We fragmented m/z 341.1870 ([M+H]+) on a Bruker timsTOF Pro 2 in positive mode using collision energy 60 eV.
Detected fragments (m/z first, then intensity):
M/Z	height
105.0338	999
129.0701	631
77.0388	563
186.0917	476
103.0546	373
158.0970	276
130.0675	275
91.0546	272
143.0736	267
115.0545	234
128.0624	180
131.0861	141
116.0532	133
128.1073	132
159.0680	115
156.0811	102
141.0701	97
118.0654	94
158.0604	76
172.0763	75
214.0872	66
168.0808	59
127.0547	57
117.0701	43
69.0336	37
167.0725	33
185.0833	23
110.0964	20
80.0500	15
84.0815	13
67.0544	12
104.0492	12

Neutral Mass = 340.1787
Precursor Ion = C20H25N2O3+
Formula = C20H24N2O3
Rdbe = 10
Groups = amide; benzene ring; morpholine
Name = 1-{octahydrocyclopenta[b][1,4]oxazin-4-yl}-4-(5-phenyl-1,3-oxazol-2-yl)butan-1-one
Smiles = c1(-c2ccccc2)cnc(CCCC(=O)N2CCOC3CCCC32)o1
